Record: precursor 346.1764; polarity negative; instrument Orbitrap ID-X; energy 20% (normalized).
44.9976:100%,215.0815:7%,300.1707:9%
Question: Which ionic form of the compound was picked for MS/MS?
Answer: [M+HCOO]-
Question: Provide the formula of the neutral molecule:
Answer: C17H23N3O2
Question: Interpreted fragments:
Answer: 300.1707 C17H22N3O2-
Question: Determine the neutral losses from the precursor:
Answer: CH2O2 (formic acid from the adduct) to 300.1707
Question: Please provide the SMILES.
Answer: COc1ccc(NC(=O)NCC#CCN2CCCCC2)cc1
